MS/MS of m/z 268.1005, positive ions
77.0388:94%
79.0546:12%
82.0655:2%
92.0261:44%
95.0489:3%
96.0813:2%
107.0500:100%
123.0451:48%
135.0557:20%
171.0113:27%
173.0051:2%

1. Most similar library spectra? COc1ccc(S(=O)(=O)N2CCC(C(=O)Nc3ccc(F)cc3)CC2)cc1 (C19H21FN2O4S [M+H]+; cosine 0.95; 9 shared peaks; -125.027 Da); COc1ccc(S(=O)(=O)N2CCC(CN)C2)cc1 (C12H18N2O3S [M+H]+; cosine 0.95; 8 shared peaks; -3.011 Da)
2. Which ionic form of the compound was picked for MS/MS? [M+H]+
3. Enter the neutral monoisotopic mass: 267.0929
4. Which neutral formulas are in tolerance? C13H17NO3S (+1.2 ppm), C8H12F3N5O2 (-4.1 ppm), C13H14FNO4 (+9.5 ppm); 17 CHNOPSFCl formulas within 10 ppm
5. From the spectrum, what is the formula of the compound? C13H17NO3S
6. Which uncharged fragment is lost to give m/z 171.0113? C6H11N
7. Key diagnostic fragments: 77.0388 = phenyl
8. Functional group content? methoxy; sulfonamide; benzene ring
9. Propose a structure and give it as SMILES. COc1ccc(S(=O)(=O)N2CC=C(C)CC2)cc1
10. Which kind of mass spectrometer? Bruker timsTOF Pro 2
11. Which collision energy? 40 eV
12. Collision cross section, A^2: 155.6
